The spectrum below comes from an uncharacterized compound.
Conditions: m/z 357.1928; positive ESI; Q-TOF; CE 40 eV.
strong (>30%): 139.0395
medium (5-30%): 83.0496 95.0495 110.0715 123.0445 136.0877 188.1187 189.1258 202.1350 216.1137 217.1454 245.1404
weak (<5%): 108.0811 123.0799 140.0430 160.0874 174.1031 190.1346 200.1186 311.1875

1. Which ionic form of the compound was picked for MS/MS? [M+H]+
2. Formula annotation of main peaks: 245.1404 C13H17N4O+, 217.1454 C12H17N4+, 216.1137 C12H14N3O+, 202.1350 C12H16N3+, 188.1187 C11H14N3+, 139.0395 C7H7O3+, 95.0495 C6H7O+, 83.0496 C5H7O+
3. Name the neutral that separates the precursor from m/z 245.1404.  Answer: C6H8O2
4. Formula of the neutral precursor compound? C19H24N4O3
5. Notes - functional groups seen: amide, alcohol, pyrrolidine, furan
6. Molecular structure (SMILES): Cc1cc(CO)oc1C(=O)N1CC(c2nc(C3CC3)n[nH]2)C(C2CC2)C1
